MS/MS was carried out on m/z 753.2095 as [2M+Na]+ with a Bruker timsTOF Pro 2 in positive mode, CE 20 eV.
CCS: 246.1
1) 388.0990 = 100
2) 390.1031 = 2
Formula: C16H14F3N5O2
Precursor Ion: C32H28F6N10NaO4+
